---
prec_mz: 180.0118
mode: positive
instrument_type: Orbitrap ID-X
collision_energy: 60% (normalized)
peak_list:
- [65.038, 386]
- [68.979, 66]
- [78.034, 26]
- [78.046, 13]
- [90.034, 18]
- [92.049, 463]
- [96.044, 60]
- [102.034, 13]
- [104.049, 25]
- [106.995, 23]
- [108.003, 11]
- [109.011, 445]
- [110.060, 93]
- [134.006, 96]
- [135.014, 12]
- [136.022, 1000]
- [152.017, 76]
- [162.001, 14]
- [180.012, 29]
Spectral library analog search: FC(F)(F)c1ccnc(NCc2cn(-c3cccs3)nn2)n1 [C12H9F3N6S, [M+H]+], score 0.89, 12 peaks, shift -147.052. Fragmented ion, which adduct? [M+H]+. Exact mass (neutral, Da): 179.0041. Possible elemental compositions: C8H5NO2S (+2.4 ppm), C5H6FNO3S (-4.0 ppm). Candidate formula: C8H5NO2S. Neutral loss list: CO (carbon monoxide) to 152.017, CO2 (carbon dioxide) to 136.022, CH2O2 (formic acid (or H2O + CO)) to 134.006. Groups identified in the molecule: carboxylic acid, pyridine, thiophene. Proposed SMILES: O=C(O)c1cc2cccnc2s1.
